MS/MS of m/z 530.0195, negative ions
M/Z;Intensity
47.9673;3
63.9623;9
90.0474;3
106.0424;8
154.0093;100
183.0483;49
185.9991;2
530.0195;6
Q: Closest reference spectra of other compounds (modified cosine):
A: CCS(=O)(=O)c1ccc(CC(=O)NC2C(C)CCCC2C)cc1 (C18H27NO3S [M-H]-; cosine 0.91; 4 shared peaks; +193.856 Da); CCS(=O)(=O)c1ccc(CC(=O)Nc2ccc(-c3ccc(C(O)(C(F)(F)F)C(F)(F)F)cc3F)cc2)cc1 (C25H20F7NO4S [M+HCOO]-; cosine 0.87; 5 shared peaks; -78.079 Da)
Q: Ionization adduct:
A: [M-H]-
Q: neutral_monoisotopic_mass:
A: 531.0286
Q: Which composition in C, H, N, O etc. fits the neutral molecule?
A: C23H18Cl2F3NO4S
Q: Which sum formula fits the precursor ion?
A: C23H17Cl2F3NO4S-
Q: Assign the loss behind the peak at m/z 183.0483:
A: C14H6Cl2F3NO2
Q: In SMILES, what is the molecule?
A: CCS(=O)(=O)c1ccc(CC(=O)Nc2cc(Cl)c(-c3ccccc3OC(F)(F)F)c(Cl)c2)cc1
Q: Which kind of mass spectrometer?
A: Orbitrap ID-X, MSn scans merged into one pseudo-MS2
Q: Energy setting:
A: NCE 20/30/40/60 merged
